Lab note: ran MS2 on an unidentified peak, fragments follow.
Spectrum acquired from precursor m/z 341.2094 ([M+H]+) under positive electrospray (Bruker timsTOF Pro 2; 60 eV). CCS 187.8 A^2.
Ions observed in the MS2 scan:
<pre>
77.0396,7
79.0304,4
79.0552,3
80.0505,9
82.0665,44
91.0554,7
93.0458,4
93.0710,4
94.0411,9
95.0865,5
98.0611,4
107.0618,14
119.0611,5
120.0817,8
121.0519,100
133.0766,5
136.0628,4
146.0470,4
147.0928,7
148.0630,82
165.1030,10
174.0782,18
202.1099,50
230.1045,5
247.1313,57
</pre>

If [M+H]+ is correct, the neutral compound is 341.2094 - 1.0073 = 340.2021 Da.
Within 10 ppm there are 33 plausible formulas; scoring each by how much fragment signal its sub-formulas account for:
C15H25FN6O2 -0.5 ppm, 71%
C18H24N6O +2.8 ppm, 99%
C17H28N2O5 +6.8 ppm, 57%
C15H28N6OS -7.1 ppm, 70%
With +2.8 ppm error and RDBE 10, C18H24N6O fits the fragments better than the alternatives.
The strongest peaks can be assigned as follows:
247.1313 C11H15N6O+, loss of C7H10
202.1099 C10H12N5+, loss of C8H13NO
174.0782 C8H8N5+, loss of C10H17NO
148.0630 C6H6N5+, loss of C12H19NO
121.0519 C5H5N4+, loss of C13H20N2O
107.0618 C6H7N2+, loss of C12H18N4O
82.0665 C5H8N+, loss of C13H17N5O
Which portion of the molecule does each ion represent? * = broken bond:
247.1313 *NC(=O)C1CCN(c2ccc3nncn3n2)CC1
202.1099 *C1CCN(c2ccc3nncn3n2)CC1
121.0519 *c1ccc2nncn2n1
82.0665 *C1CCN(*)CC1
Result: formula C18H24N6O, SMILES C(NC(=O)C1CCN(c2ccc3nncn3n2)CC1)(C1CC1)C1CC1
